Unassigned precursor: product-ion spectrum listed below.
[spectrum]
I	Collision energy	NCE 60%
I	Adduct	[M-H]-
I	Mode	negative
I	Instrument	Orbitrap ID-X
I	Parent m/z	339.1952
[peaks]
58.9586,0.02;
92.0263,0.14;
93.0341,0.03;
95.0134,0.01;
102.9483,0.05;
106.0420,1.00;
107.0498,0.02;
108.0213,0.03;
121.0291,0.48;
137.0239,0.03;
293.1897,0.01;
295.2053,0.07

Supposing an [M-H]- ion, M works out to 339.1952 + 1.0073 = 340.2025 Da.
Considering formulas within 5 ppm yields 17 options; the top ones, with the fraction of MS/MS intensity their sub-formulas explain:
C15H25FN6O2 +0.5 ppm, 91%
C16H29N4O2P -1.0 ppm, 95%
C22H28O3 -4.0 ppm, 97%
Highest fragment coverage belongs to C22H28O3, which deviates by -4.0 ppm and has RDBE 9.
Product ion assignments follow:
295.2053 C21H27O-, loss of carbon dioxide (CO2)
121.0291 C7H5O2-, loss of C15H22O
108.0213 C6H4O2-, loss of C16H23O
106.0420 C7H6O-, loss of C15H21O2
92.0263 C6H4O-, loss of C16H23O2
Substructures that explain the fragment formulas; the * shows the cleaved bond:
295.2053 *c1c(O)cccc1CCc1ccc(CCCCCCC)cc1
106.0420 *Cc1cccc(O)c1*
92.0263 *c1cccc(O)c1*
What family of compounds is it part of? Phenylpropanoids and polyketides / Stilbenes
Conclusion: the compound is CCCCCCCc1ccc(CCc2cccc(O)c2C(=O)O)cc1, formula C22H28O3.
